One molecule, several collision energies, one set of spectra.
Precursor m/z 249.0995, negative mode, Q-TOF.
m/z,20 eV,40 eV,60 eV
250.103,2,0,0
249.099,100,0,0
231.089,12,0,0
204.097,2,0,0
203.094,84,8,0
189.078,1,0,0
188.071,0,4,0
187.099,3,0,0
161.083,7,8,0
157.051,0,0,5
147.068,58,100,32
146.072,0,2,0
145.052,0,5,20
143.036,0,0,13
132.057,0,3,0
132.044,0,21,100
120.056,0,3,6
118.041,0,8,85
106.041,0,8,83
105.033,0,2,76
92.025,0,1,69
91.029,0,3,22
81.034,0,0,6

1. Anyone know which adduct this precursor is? [M-H]-
2. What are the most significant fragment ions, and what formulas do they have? 231.089 C11H11N4O2-, 203.094 C10H11N4O-, 147.068 C7H7N4-, 145.052 C7H5N4-, 143.036 C7H3N4-, 118.041 C6H4N3-
3. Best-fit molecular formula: C11H14N4O3
4. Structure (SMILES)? Cc1cc2c(NCC(C)(O)C(=O)O)nccn2n1
